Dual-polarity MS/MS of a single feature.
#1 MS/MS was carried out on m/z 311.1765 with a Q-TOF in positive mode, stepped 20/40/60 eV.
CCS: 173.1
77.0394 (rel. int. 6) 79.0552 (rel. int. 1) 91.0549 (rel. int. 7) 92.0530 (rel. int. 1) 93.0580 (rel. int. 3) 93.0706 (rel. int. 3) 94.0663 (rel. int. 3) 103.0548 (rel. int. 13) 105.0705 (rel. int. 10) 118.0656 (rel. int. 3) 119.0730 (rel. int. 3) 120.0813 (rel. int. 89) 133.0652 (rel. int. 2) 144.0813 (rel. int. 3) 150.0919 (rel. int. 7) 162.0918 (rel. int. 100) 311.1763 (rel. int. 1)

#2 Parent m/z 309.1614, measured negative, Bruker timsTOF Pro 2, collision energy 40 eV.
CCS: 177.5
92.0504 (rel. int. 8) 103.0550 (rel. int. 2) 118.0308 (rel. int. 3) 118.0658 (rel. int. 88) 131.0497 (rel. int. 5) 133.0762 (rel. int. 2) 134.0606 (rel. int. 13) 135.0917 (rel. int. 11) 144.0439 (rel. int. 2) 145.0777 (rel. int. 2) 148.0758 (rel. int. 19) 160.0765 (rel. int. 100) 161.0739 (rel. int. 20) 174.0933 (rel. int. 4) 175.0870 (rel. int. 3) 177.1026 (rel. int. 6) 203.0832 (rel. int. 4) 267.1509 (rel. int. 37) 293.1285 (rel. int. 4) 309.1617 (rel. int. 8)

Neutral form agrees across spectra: 310.1692 from 311.1765 as [M+H]+; 310.1687 from 309.1614 as [M-H]-.
What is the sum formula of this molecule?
C19H22N2O2
Interpreted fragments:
from the [M+H]+ precursor, 162.0918 C10H12NO+, 120.0813 C8H10N+, 105.0705 C8H9+, 103.0548 C8H7+, 91.0549 C7H7+
Elucidated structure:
CC(=O)Nc1cccc(C(C)NC(=O)CCc2ccccc2)c1
